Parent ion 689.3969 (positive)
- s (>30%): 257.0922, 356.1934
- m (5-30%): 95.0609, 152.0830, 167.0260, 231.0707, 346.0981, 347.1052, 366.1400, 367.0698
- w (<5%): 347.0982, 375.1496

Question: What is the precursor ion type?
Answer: [2M+Na]+
Question: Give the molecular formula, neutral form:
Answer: C16H26F3N3O
Question: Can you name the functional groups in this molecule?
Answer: tertiary amine; urea; piperidine; pyrrolidine; trifluoromethyl
Question: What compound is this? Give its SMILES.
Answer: O=C(NCC1CCN(CC(F)(F)F)C1)N1CCCC2CCCC21
Question: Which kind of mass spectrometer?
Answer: Bruker timsTOF Pro 2
Question: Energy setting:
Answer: 60 eV
Question: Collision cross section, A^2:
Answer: 248.0
